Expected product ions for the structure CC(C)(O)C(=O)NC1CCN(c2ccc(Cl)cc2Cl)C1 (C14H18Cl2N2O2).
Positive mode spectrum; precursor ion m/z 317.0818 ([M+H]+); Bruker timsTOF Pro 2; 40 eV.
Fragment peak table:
151.0184; 4 | 164.0263; 4 | 171.9717; 41 | 173.9874; 28
178.0416; 5 | 179.0495; 5 | 212.0029; 23 | 213.0098; 23
214.0186; 100 | 229.0298; 4 | 271.0762; 4
CCS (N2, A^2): 170.2
